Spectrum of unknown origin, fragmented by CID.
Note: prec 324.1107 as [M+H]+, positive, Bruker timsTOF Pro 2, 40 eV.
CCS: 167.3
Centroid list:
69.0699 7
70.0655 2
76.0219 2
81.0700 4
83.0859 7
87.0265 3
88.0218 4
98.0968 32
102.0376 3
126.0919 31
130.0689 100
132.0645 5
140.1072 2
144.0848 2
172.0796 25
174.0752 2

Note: [M+H]+ assumed; M = 324.1107 - 1.0073 = 323.1034 Da.
Neutral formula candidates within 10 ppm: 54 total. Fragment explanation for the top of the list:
C12H21NO7S -1.4 ppm, 100%
C8H17F4N5O2S -1.5 ppm, 100%
C11H16F3N5OS +2.0 ppm, 98%
C13H17N5O3S -5.5 ppm, 100%
No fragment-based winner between C11H16F3N5OS and C12H21NO7S; C11H16F3N5OS is assigned (+2.0 ppm, RDBE 5).
Main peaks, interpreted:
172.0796 C8H14NOS+, loss of C3H3F3N4
130.0689 C6H12NS+, loss of C5H5F3N4O
126.0919 C7H12NO+, loss of C4H5F3N4S
102.0376 C4H8NS+, loss of C7H9F3N4O
98.0968 C6H12N+, loss of C5H5F3N4OS
88.0218 C3H6NS+, loss of C8H11F3N4O
83.0859 C6H11+, loss of C5H6F3N5OS
81.0700 C6H9+, loss of C5H8F3N5OS
69.0699 C5H9+, loss of C6H8F3N5OS
Bond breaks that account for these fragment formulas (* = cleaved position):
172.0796 *SCC(=O)N1CCCCC1C
126.0919 *C(=O)N1CCCCC1C
98.0968 *N1CCCCC1C
83.0859 *CCCCC(*)C
The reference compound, CC1CCCCN1C(=O)CSc1nnnn1CC(F)(F)F, has the formula C11H16F3N5OS.
